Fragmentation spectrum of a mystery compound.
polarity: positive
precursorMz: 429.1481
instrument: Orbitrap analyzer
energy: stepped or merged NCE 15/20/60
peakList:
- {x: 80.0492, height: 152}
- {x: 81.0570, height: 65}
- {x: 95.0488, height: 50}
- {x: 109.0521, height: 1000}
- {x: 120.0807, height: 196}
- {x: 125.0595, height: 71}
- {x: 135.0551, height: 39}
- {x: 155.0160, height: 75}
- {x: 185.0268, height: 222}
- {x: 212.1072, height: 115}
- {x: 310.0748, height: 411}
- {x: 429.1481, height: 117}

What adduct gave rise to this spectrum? [M+H]+. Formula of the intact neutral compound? C22H24N2O5S. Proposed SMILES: COc1ccc(OC)c(S(=O)(=O)NCC(c2ccco2)N2CCc3ccccc32)c1.
